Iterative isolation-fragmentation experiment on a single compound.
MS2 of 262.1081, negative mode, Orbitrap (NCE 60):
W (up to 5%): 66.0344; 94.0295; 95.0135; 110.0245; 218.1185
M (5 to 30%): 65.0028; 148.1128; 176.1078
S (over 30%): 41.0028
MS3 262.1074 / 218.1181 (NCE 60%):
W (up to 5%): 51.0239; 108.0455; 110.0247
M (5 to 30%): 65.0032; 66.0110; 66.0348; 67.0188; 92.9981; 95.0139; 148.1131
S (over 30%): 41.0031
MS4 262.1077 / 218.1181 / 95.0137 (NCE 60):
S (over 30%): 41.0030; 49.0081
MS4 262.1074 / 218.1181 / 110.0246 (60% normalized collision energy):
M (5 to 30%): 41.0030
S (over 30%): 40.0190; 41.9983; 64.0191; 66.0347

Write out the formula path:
C14H16NO4-, minus CO2 gives C13H16NO2-, minus C8H13N gives C5H3O2-
C14H16NO4-, minus CO2 gives C13H16NO2-, minus C8H12 gives C5H4NO2-
Q: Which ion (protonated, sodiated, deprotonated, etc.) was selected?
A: [M-H]-
Q: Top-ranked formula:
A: C14H17NO4
Q: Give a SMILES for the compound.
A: O=C(O)c1ccc(C(=O)N2CC3CCCCC3C2)o1
